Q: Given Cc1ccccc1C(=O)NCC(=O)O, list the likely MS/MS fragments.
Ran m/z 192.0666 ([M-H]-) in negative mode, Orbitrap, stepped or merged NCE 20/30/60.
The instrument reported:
strong (>30%): 192.0662 [C10H10NO3-] 148.0763 [C9H10NO-] 91.0549 [C7H7-]
